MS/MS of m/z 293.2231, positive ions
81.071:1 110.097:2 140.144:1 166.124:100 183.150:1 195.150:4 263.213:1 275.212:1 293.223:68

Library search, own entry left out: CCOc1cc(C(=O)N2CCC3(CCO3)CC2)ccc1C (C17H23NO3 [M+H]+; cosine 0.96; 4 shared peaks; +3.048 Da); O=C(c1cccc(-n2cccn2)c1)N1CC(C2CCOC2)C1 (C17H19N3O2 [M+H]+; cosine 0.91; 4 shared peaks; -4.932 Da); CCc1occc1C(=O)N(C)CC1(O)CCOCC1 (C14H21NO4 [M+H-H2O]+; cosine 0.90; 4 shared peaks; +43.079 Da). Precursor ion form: [M+H]+. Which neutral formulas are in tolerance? C17H28N2O2 (+2.6 ppm), C16H33ClO2 (-3.7 ppm), C14H32N2O2S (-9.0 ppm); 9 CHNOPSFCl formulas within 10 ppm. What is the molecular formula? C17H28N2O2. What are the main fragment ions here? 195.150 C11H19N2O+, 166.124 C10H16NO+. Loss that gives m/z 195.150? C6H10O. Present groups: urea; pyrrolidine. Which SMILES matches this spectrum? O=C(NC1CC12CCOCC2)N1CCC2(CCCCC2)C1. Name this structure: N-{6-oxaspiro[2.5]octan-1-yl}-2-azaspiro[4.5]decane-2-carboxamide. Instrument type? Bruker timsTOF Pro 2. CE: 20 eV. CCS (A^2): 174.6.
